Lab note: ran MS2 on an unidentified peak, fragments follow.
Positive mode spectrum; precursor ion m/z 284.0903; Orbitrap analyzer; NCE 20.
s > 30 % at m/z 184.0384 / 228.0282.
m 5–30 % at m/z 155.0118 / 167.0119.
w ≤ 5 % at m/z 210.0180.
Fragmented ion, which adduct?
[M+H]+
Elemental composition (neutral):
C11H14ClN5O2
Structure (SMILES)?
CC(C)(C)OC(=O)NCc1nnc2ccc(Cl)nn12
